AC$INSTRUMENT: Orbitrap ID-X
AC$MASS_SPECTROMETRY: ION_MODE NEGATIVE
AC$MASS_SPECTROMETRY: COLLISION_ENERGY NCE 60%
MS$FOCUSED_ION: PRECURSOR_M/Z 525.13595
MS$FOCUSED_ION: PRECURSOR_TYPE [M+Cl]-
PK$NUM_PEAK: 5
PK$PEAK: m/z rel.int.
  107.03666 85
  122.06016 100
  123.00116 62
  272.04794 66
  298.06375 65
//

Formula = C26H26N4O4S
Name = N-(3-METHOXYPHENYL)-1-[3-(3-METHOXYPHENYL)-4-OXO-3H,4H-THIENO[3,2-D]PYRIMIDIN-2-YL]PIPERIDINE-3-CARBOXAMIDE
Smiles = COc1cccc(NC(=O)C2CCCN(c3nc4ccsc4c(=O)n3-c3cccc(OC)c3)C2)c1
